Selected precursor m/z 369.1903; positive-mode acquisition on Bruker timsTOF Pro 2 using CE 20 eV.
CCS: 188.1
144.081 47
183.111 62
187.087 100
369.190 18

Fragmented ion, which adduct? [M+H]+. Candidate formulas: C10H25ClF4N8 (+0.9 ppm), C18H23F3N4O (+1.7 ppm), C12H25FN6O6 (+2.9 ppm), C20H32O2S2 (-3.7 ppm); 61 CHNOPSFCl formulas within 10 ppm. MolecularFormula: C18H23F3N4O. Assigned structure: CC1CN(C(=O)NCCc2cc3ccccc3[nH]2)CCN1CC(F)(F)F.
